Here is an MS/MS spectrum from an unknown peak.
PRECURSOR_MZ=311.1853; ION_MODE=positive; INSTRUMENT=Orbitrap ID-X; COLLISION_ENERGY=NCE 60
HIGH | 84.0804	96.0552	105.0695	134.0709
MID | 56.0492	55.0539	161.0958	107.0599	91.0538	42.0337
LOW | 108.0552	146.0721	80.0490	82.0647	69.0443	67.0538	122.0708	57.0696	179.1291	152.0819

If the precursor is [M+H]+, then M = 311.1853 - 1.0073 = 310.1780 Da.
A 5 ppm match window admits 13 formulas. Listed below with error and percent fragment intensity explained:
C13H22F4N4 -0.1 ppm, 65%
C11H19FN10 +0.7 ppm, 93%
C8H20F2N10O -3.0 ppm, 67%
C18H22N4O -4.3 ppm, 99%
m/z 161.0958 fits C18H22N4O (as C11H13O+) and rules out C11H19FN10.
Result: C18H22N4O explains the most MS/MS signal at -4.3 ppm, RDBE 10.
Peak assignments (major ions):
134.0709 C7H8N3+, loss of C11H15NO
105.0695 C8H9+, loss of C10H14N4O
96.0552 C4H6N3+, loss of C14H17NO
84.0804 C5H10N+, loss of C13H13N3O; tetrahydropyridinium (piperidine type)
56.0492 C3H6N+, loss of C15H17N3O
Substructures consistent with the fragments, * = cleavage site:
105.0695 *CCc1ccccc1
96.0552 *Nc1ccncn1
84.0804 *C1CCN(*)CC1
Structure: O=C(CCc1ccccc1)N1CCC(Nc2ccncn2)CC1 (C18H22N4O).
